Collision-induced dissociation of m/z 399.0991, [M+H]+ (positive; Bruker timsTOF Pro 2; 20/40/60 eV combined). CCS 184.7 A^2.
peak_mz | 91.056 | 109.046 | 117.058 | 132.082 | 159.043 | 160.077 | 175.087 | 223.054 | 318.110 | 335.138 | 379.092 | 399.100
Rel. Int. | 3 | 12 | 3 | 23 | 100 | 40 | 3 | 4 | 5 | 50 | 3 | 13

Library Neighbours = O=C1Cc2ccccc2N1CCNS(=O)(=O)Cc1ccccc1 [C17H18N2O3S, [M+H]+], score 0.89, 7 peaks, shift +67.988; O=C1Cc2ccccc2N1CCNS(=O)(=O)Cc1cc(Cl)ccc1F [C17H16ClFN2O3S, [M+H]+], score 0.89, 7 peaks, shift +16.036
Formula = C18H17F3N2O3S
Fragments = 379.092 C18H17F2N2O3S+
Neutral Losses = FH (hydrogen fluoride) to 379.092
Rdbe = 10
Name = N-[2-(2-oxo-2,3-dihydro-1H-indol-1-yl)ethyl]-1-[3-(trifluoromethyl)phenyl]methanesulfonamide
Smiles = O=C1Cc2ccccc2N1CCNS(=O)(=O)Cc1cccc(C(F)(F)F)c1
